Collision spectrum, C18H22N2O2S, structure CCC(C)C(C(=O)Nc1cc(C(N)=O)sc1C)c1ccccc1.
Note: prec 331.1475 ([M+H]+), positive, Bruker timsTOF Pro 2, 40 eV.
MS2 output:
Abundant: 105.0704,91.0549 | Less abundant: 157.0435,114.0377 | Low abundance: 140.0168,81.0579,80.0502,77.0393
